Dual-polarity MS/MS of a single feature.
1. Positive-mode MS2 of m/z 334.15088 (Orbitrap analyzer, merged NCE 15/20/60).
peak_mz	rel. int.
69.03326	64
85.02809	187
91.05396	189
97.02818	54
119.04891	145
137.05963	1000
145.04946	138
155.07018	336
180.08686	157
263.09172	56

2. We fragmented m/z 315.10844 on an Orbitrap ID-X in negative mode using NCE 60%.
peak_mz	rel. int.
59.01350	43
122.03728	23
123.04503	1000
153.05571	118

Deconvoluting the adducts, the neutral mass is 316.1171 from 334.15088 as [M+NH4]+, 316.1157 from 315.10844 as [M-H]-.
formula: C14H20O8
fragments: from the [M-H]- precursor, 153.05571 C8H9O3-, 123.04503 C7H7O2-, 59.01350 C2H3O2-
np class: Shikimates and Phenylpropanoids / Phenylethanoids (C6-C2)
smiles: OCCc1ccc(OC2OC(CO)C(O)C(O)C2O)c(O)c1
name: 2-Hydroxy-4-(2-hydroxyethyl)phenyl-beta-D-glucopyranoside
reported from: Olea europaea
